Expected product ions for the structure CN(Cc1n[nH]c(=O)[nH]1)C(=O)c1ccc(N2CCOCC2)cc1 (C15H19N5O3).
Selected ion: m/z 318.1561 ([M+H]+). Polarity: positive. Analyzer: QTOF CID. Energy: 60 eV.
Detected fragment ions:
strong (>30%): 190.0867 [C11H12NO2+] 91.0549
medium (5-30%): 132.0816 [C9H10N+] 118.0657 [C8H8N+] 117.0578 [C8H7N+] 77.0394 [C6H5+] 104.0498 [C7H6N+] 79.0548 [C6H7+] 119.0732 [C8H9N+] 106.0656 [C7H8N+] 105.0704 162.0924 [C10H12NO+] 134.0963 [C9H12N+] 118.0417 115.0552 [C9H7+]
weak (<5%): 131.0729 [C9H9N+] 103.0535 [C8H7+] 93.0706 90.0463 [C7H6+] 94.0655
